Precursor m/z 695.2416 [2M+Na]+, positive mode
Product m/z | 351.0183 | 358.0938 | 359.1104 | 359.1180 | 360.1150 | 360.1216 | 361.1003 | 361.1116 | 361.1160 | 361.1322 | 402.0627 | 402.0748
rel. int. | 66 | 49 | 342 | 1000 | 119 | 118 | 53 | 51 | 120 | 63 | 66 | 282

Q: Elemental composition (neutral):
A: C15H20N4O3S
Q: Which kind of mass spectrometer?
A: Bruker timsTOF Pro 2
Q: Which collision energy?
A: 40 eV
Q: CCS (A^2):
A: 239.6
